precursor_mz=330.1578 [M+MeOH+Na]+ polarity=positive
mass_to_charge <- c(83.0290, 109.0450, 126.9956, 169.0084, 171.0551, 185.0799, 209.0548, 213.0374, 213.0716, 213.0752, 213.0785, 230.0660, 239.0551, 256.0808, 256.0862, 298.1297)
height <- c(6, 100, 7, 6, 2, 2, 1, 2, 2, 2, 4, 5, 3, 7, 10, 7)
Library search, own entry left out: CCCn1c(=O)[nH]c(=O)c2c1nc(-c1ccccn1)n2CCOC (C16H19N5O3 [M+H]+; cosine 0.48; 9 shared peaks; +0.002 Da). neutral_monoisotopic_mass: 275.1434. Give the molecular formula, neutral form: C15H18FN3O. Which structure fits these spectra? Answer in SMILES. C(Cc1cccc(F)c1)N(Cc1nnc(C)o1)C1CC1. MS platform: Bruker timsTOF Pro 2. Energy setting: 40 eV. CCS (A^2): 177.7.
